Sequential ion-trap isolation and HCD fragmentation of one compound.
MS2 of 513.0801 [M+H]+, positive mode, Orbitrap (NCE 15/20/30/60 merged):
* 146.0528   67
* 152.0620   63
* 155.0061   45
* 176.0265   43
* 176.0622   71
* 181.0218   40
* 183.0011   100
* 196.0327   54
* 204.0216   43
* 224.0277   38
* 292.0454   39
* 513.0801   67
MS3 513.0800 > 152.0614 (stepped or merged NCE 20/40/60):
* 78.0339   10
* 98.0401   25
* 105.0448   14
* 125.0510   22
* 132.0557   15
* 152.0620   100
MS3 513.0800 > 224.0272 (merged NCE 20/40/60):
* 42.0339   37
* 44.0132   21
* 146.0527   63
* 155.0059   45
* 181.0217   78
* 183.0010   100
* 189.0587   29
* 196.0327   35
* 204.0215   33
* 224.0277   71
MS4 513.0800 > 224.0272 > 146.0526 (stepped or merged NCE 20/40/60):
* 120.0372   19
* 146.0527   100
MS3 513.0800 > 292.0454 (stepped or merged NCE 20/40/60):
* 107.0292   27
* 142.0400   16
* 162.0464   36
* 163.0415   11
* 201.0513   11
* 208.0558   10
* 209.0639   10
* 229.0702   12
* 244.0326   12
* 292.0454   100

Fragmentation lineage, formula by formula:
C24H17Cl2F2N6O+ -(C17H10Cl2FN3O)-> C7H7FN3+
C24H17Cl2F2N6O+ -(C13H9ClFN5)-> C11H8ClFNO+ -(CHClNO)-> C10H7F+
FORMULA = C24H16Cl2F2N6O
SMILES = CC1=C(C(=O)Nc2cc3cn[nH]c3cc2F)C(c2ccc(Cl)cc2F)N=C(c2ccnc(Cl)c2)N1
